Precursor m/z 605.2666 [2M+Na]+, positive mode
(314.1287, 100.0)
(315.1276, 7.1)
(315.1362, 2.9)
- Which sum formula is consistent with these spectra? C15H18FN3O2
- Which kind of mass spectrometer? Bruker timsTOF Pro 2
- Which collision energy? 20/40/60 eV combined
- CCS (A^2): 230.3
